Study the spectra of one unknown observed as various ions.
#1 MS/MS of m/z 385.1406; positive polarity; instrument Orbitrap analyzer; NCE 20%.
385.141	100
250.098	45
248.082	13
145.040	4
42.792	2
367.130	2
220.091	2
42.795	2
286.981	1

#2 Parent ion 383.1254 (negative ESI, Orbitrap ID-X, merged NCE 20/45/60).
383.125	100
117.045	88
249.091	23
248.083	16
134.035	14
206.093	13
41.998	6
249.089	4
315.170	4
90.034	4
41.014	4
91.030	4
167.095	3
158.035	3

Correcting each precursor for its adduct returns 384.1333 from 385.1406 as [M+H]+, 384.1327 from 383.1254 as [M-H]-.
Formula: C21H16N6O2
Fragments: from the [M+H]+ precursor, 250.098 C15H12N3O+; 248.082 C15H10N3O+; 145.040 C8H5N2O+
Smiles: O=C(Nc1cccc(Cn2nc3ccccn3c2=O)c1)c1ccc2cncn2c1
